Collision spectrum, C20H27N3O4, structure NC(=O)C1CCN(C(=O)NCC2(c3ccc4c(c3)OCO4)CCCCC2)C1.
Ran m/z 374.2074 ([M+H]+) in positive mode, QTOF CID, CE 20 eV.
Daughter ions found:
| m/z | rel. int. |
|---|---|
| 98.0602 | 4 |
| 115.0869 | 61 |
| 135.0447 | 9 |
| 141.0662 | 17 |
| 158.0928 | 31 |
| 217.1225 | 3 |
| 252.1707 | 3 |
| 357.1798 | 3 |
| 374.2076 | 100 |
